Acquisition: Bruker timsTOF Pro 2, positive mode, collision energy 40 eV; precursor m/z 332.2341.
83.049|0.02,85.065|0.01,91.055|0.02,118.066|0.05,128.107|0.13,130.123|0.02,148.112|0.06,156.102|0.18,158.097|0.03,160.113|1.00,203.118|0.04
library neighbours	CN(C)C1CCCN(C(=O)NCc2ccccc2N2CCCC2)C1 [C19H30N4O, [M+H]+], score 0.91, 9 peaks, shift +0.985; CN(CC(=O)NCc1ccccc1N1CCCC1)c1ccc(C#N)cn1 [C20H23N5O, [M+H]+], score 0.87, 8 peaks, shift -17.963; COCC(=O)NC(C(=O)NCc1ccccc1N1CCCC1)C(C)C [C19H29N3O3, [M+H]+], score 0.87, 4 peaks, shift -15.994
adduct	[M+H]+
neutral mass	331.2260
formula	C19H29N3O2
smiles	CCN(CC1CCCO1)C(=O)NCc1ccccc1N1CCCC1
name	3-ethyl-3-[(oxolan-2-yl)methyl]-1-{[2-(pyrrolidin-1-yl)phenyl]methyl}urea
